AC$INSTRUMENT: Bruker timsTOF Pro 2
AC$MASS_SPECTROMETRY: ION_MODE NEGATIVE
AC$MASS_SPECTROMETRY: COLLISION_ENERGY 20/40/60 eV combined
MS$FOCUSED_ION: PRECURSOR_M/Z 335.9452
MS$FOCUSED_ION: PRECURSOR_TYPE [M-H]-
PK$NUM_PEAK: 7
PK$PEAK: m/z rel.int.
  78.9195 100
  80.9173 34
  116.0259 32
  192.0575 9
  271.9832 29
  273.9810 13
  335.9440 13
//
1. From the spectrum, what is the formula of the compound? C12H8BrN3O2S
2. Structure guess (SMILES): N#Cc1cccnc1NS(=O)(=O)c1ccccc1Br
3. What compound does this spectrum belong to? 2-bromo-N-(3-cyanopyridin-2-yl)benzene-1-sulfonamide
